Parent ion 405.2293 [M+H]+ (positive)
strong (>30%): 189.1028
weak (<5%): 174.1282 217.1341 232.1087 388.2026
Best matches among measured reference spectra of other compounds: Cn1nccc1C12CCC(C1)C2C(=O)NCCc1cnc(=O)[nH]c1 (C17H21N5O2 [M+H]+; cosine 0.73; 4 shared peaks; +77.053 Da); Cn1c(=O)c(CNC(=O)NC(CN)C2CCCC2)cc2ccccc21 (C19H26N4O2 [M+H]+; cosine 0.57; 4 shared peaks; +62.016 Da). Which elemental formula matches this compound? C24H28N4O2. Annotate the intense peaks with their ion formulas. 388.2026 C24H26N3O2+, 189.1028 C11H13N2O+. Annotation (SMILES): CC(NC(=O)c1cc2cc(C(C)(C)C)ccc2[nH]1)c1cccc(N2CCNC2=O)c1. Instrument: Bruker timsTOF Pro 2. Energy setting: 20 eV. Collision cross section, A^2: 210.4.
